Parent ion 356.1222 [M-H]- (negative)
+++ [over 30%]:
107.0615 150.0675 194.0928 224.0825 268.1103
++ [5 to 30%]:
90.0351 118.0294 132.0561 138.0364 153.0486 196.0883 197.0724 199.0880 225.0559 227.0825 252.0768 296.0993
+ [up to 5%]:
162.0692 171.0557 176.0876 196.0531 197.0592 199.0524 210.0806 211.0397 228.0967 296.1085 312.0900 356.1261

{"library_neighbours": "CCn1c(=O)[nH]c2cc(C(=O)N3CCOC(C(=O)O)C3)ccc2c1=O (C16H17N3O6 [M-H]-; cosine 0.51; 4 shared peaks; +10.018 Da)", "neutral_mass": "357.1300", "formula": "C16H18F3N3O3", "rdbe": "8", "smiles": "Cc1occ(C(F)(F)F)c1CNC(=O)c1n[nH]c2c1CC(C)OC2C", "instrument": "Bruker timsTOF Pro 2", "collision_energy": "40 eV", "ccs": "193.1"}
